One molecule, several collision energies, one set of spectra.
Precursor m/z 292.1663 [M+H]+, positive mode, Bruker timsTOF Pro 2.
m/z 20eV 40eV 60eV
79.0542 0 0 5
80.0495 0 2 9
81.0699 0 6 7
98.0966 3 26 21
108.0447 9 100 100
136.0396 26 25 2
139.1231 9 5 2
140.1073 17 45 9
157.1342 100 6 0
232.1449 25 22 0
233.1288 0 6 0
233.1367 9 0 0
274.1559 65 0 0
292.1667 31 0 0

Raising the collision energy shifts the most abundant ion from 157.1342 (C8H17N2O+) to 108.0447 (C6H6NO+).
Q: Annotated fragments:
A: 274.1559 C15H20N3O2+; 232.1449 C13H18N3O+; 157.1342 C8H17N2O+; 140.1073 C8H14NO+; 136.0396 C7H6NO2+; 108.0447 C6H6NO+; 98.0966 C6H12N+
Q: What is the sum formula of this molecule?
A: C15H21N3O3
Q: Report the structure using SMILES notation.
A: c1(CC(=O)N2CCCCC2CNC(C)=O)ccc(O)cn1
